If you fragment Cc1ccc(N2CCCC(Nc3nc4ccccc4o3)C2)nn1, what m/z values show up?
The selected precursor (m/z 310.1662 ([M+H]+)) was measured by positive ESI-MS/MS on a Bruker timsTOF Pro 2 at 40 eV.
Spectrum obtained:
strong (>30%): 148.0877 [C8H10N3+] 176.1190 [C10H14N3+]
medium (5-30%): 122.0718 [C6H8N3+] 134.0718 [C7H8N3+]
weak (<5%): 95.0604 [C5H7N2+]
CCS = 169.7
